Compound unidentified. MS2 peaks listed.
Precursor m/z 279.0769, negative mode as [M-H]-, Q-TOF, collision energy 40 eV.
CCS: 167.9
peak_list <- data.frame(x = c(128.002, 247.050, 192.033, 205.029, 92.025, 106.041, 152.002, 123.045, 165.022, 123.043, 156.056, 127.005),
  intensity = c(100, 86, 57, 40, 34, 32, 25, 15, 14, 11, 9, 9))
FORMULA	C11H13ClN6O
SMILES	COC1CN(c2ncc(Cl)cn2)CC1c1c[nH]nn1
